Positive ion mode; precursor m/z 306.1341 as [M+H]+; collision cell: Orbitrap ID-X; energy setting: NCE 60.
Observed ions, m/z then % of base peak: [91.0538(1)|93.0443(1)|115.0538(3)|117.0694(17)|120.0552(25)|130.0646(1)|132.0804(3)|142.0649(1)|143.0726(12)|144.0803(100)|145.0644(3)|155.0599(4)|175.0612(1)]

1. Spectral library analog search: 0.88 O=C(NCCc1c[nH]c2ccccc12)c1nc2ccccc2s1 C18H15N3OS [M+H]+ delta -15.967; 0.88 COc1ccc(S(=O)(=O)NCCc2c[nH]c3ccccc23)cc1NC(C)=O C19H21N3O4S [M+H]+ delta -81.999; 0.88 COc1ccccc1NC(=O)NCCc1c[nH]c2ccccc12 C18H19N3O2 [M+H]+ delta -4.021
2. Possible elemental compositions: C14H21F2NO2S (+2.4 ppm), C17H15N5O (-2.7 ppm), C14H24FNOS2 (-5.0 ppm); 15 CHNOPSFCl formulas within 5 ppm
3. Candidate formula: C17H15N5O
4. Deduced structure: O=C(NCCc1c[nH]c2ccccc12)c1ccc2nccn2n1
